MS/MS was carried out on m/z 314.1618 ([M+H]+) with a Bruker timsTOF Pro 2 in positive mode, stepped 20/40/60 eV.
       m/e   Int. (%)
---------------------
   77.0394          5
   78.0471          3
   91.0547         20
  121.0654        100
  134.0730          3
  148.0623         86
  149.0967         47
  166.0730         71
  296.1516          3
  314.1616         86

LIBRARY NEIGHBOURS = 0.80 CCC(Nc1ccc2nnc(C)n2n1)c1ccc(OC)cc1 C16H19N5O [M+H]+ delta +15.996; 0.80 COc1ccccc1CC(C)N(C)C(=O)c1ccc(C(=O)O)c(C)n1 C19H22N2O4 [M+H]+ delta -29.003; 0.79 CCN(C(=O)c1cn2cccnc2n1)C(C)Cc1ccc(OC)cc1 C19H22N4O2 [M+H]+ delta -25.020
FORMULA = C16H19N5O2
FRAGMENTS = 166.0730 C6H8N5O+, 149.0967 C10H13O+, 148.0623 C6H6N5+, 121.0654 C8H9O+, 91.0547 C7H7+
DIAGNOSTIC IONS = 91.0547 = benzyl/tropylium, 77.0394 = phenyl
SMILES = CCC(Nc1ccc2nnc(CO)n2n1)c1ccc(OC)cc1
NAME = (6-{[1-(4-methoxyphenyl)propyl]amino}-[1,2,4]triazolo[4,3-b]pyridazin-3-yl)methanol
